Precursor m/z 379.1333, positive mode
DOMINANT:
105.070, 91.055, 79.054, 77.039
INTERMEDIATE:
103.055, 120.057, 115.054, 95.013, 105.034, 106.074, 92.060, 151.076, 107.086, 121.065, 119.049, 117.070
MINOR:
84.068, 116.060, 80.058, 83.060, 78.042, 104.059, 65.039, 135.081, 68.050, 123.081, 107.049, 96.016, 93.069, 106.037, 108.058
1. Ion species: [M+H]+
2. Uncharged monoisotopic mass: 378.1249
3. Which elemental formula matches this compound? C18H22N2O5S
4. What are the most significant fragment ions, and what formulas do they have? 120.057 C8H8O+; 105.070 C8H9+; 103.055 C8H7+; 91.055 C7H7+; 77.039 C6H5+
5. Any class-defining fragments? 77.039 = phenyl
6. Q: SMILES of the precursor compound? C1CN(S(=O)(=O)c2ccc(OC)c(C)c2C)CCN1C(=O)c1ccco1
7. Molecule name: 1-(furan-2-carbonyl)-4-(4-methoxy-2,3-dimethylbenzenesulfonyl)piperazine
8. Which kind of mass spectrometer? Bruker timsTOF Pro 2
9. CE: 60 eV
10. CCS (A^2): 187.2
